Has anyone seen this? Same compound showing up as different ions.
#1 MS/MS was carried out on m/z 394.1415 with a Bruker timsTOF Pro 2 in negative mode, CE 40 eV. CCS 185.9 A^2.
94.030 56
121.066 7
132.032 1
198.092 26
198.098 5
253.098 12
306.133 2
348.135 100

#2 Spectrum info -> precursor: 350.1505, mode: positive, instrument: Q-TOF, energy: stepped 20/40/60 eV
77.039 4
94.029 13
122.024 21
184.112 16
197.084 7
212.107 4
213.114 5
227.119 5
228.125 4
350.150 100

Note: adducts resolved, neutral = 349.1433 from 394.1415 as [M+HCOO]-, 349.1432 from 350.1505 as [M+H]+.
FORMULA	C20H19N3O3
FRAGMENTS	from the [M+HCOO]- precursor, 348.135 C20H18N3O3-; 253.098 C15H13N2O2-; 198.092 C13H12NO-; 121.066 C8H9O-; 94.030 C5H4NO-
SMILES	Cc1ccc(Oc2cc(CNC(=O)c3cc[nH]c(=O)c3)ccn2)cc1C
